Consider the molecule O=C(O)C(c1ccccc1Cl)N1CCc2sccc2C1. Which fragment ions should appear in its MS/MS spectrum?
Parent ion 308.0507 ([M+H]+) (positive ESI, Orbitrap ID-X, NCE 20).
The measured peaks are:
Peak m/z:
146.0238 152.0262 169.0054 170.0369 198.0318 308.0502
int:
2 7 2 4 100 33
